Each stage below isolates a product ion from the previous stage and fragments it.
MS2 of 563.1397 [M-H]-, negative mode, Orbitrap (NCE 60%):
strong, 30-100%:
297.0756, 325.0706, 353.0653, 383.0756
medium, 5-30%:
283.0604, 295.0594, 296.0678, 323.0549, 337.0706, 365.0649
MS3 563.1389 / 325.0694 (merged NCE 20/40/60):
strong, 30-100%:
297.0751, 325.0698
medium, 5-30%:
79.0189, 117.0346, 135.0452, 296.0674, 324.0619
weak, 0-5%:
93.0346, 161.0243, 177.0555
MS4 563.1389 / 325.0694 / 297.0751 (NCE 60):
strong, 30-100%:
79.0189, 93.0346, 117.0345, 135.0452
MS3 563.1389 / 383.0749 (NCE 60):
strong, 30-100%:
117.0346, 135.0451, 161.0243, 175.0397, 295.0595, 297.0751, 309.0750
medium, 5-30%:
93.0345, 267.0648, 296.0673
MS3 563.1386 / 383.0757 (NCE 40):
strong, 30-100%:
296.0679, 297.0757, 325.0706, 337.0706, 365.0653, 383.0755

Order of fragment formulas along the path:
C26H27O14-, minus C8H14O8 gives C18H13O6-, minus CO gives C17H13O5-
C26H27O14-, minus C6H12O6 gives C20H15O8-
C26H27O14-, minus C6H12O6 gives C20H15O8-
formula: C26H28O14
class: Flavonoid glycosides
np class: Shikimates and Phenylpropanoids > Flavonoids
name: Schaftoside
smiles: O=c1cc(-c2ccc(O)cc2)oc2c(C3OCC(O)C(O)C3O)c(O)c(C3OC(CO)C(O)C(O)C3O)c(O)c12
